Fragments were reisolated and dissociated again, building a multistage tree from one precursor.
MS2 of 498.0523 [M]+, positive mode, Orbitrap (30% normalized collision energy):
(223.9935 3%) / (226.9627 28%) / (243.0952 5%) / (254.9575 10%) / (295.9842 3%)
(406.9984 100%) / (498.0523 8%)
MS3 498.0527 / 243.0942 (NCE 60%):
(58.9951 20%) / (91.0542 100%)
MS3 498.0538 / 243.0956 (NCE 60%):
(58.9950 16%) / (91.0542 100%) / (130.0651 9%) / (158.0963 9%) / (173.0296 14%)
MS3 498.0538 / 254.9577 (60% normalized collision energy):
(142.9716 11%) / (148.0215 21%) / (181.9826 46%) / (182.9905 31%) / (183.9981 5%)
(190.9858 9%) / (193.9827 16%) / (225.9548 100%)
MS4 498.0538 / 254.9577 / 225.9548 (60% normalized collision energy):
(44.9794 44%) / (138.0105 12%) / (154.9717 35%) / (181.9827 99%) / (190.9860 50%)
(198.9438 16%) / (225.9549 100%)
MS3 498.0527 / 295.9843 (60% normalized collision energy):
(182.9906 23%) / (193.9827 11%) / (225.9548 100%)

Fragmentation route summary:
C24H21ClN3OS3+, minus C12H12NS gives C12H9ClN2OS2+
Which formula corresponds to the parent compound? C24H21ClN3OS3+. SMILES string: CCn1c(=Cc2scc[n+]2Cc2ccccc2)sc(=C2Sc3cc(Cl)ccc3N2C)c1=O.
